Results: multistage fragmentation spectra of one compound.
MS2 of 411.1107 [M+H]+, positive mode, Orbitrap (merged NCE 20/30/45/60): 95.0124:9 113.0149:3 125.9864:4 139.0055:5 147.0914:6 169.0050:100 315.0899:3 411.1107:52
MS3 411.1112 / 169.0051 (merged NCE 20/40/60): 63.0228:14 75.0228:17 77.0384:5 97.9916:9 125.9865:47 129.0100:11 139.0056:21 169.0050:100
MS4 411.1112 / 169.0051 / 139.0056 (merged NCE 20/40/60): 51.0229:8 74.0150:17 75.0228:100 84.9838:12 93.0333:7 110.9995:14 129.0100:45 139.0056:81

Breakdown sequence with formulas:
C22H20ClN2O4+, minus C14H14N2O2 gives C8H6ClO2+
formula: C22H19ClN2O4
smiles: COc1ccc(Cl)cc1C(=O)Nc1ccc2c(c1)CCCN2C(=O)c1ccco1
